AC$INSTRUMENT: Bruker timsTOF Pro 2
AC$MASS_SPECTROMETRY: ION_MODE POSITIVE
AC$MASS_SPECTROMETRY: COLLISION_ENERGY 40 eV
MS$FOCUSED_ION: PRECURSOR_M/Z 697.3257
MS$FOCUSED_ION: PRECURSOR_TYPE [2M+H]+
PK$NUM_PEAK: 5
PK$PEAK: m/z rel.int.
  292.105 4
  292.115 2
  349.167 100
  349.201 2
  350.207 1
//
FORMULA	C20H20N4O2
FRAGMENTS	349.167 C20H21N4O2+
